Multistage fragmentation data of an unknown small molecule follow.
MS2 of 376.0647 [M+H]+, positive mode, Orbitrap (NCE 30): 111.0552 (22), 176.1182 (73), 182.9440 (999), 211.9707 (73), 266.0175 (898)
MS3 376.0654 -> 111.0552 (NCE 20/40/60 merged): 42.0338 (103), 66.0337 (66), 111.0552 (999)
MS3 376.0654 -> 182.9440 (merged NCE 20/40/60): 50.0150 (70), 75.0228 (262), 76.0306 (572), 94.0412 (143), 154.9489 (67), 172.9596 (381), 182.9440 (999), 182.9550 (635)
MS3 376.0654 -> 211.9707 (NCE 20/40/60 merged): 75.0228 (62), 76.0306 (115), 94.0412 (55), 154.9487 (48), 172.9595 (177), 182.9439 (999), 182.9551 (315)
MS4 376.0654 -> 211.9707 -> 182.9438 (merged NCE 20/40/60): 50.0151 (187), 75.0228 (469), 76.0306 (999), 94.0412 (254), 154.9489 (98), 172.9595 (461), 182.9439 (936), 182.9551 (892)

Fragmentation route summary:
C17H19BrN3O2+ -(C12H12BrNO)-> C5H7N2O+
C17H19BrN3O2+ -(C10H15N3O)-> C7H4BrO+
C17H19BrN3O2+ -(C9H12N2O)-> C8H7BrNO+ -(CH3N)-> C7H4BrO+
Question: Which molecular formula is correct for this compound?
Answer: C17H18BrN3O2
Question: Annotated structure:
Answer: Cc1ccc(OCC2CCN(C(=O)c3cccc(Br)c3)C2)nn1
